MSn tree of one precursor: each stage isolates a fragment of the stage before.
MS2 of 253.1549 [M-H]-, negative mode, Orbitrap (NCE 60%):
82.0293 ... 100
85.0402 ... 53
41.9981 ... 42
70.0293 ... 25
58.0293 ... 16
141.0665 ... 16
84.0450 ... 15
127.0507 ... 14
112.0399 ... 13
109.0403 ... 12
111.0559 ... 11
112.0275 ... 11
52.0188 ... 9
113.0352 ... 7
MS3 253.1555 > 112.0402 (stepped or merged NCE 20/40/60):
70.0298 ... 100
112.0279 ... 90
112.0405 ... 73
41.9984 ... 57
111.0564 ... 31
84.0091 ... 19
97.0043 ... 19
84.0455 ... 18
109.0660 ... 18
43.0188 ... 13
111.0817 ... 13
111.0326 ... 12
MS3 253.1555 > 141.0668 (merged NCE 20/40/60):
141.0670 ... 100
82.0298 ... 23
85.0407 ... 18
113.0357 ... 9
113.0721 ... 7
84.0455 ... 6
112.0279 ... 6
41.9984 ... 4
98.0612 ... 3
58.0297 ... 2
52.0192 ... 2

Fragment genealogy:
C13H21N2O3- -(C8H15NO)-> C5H6NO2-
C13H21N2O3- -(C7H12O)-> C6H9N2O2-
1. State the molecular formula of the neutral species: C13H22N2O3
2. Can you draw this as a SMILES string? CC1CCCC(O)(CNC(=O)C2CCC(=O)N2)C1
